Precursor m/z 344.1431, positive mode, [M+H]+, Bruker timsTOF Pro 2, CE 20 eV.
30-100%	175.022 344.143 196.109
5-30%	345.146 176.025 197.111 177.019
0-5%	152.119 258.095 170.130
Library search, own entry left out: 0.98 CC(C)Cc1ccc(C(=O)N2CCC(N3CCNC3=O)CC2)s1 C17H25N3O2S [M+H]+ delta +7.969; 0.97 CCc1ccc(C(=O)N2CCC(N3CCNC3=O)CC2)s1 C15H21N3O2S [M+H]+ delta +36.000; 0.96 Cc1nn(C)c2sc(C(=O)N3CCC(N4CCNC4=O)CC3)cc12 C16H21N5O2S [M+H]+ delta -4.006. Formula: C18H21N3O2S. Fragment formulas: 196.109 C9H14N3O2+, 175.022 C10H7OS+, 152.119 C8H14N3+. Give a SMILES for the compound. Cc1c(C(=O)N2CCCC(N3CCNC3=O)C2)sc2ccccc12.
